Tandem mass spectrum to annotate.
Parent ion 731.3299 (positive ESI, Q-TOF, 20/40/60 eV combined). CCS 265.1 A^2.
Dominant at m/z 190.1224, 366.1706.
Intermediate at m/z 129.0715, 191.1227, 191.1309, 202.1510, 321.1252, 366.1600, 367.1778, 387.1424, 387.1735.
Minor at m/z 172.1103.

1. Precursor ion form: [2M+H]+
2. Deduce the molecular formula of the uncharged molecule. C22H23NO4
3. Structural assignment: O=C(O)c1ccc(CCC(=O)N2CCOC3(CCc4ccccc43)C2)cc1
4. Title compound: 4-(3-{2,3-dihydrospiro[indene-1,2'-morpholin]-4'-yl}-3-oxopropyl)benzoic acid
